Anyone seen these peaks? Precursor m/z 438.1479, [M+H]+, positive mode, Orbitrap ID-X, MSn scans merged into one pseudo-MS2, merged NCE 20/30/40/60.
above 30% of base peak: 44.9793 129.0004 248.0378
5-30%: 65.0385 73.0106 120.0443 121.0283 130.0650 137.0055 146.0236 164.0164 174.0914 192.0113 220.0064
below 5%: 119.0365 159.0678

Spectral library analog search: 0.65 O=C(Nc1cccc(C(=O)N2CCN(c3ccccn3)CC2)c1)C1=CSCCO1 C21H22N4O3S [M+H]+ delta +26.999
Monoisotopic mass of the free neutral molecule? 437.1409
Candidate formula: C23H23N3O4S
Class-specific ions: 130.0650 = indolylmethyl (quinolinium)
Chemical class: Benzenoids / Benzene and substituted derivatives
Output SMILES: COc1ccc2[nH]cc(CCNC(=O)c3ccc(NC(=O)C4=CSCCO4)cc3)c2c1
Structure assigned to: N-(4-{[2-(5-METHOXY-1H-INDOL-3-YL)ETHYL]CARBAMOYL}PHENYL)-5,6-DIHYDRO-1,4-OXATHIINE-2-CARBOXAMIDE
